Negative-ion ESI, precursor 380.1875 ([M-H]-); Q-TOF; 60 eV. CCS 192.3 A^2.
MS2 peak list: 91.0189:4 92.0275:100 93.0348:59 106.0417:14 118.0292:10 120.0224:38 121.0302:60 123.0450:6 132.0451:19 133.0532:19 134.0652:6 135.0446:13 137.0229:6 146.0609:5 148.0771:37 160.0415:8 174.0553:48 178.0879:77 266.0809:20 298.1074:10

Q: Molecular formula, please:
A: C23H27NO4
Q: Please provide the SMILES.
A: c1cc(C(=O)N2CCOC(c3cccc(O)c3)C2)ccc1OC1CCCCC1
